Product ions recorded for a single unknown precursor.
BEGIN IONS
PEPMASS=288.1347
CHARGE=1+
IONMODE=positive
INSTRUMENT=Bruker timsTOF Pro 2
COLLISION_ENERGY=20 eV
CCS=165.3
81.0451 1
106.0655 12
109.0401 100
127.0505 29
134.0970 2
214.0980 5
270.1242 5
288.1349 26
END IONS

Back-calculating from [M+H]+, 288.1347 - 1.0073 yields a neutral mass of 287.1274 Da.
Against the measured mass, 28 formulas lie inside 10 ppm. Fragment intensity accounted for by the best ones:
C15H17N3O3 +1.5 ppm, 100%
C12H18FN3O4 -2.5 ppm, 93%
C9H18N7O2P +5.1 ppm, 96%
C8H14FN9O2 +6.9 ppm, 95%
C15H17N3O3 was retained as the molecular formula: +1.5 ppm, RDBE 9, best fragment agreement.
Top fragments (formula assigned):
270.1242 C15H16N3O2+, loss of water (H2O)
214.0980 C12H12N3O+, loss of C3H6O2 (methyl acetate or propionic acid)
109.0401 C5H5N2O+, loss of C10H13NO2
106.0655 C7H8N+, loss of C8H10N2O3
Answer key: 2-methyl-3-[4-(2-methyl-1H-imidazole-4-amido)phenyl]propanoic acid (C15H17N3O3); SMILES Cc1nc(C(=O)Nc2ccc(CC(C)C(=O)O)cc2)c[nH]1
